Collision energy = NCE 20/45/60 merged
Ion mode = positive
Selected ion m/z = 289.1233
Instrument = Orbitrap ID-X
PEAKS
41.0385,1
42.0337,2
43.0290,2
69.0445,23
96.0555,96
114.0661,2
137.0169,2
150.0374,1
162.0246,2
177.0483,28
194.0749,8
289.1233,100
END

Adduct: [M+H]+
Candidate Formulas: C14H22Cl2N2 (+0.1 ppm), C15H19F3S (+0.2 ppm), C7H15F3N6O3 (+0.9 ppm), C13H16N6S (+1.1 ppm), C11H18FN4O2P (+3.1 ppm); 19 CHNOPSFCl formulas within 5 ppm
Formula: C13H16N6S
Rdbe: 9
Smiles: CCc1cc2c(NCc3cnn(C)n3)nc(C)nc2s1
